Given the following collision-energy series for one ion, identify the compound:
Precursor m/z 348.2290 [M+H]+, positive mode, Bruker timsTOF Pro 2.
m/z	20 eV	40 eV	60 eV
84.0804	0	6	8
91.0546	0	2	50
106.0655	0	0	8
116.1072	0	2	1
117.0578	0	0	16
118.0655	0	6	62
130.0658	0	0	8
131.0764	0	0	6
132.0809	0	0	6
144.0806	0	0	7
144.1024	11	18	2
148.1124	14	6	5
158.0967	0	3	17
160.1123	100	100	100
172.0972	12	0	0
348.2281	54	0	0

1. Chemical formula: C19H29N3O3
2. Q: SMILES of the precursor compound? COCC(=O)NC(C(=O)NCc1ccccc1N1CCCC1)C(C)C
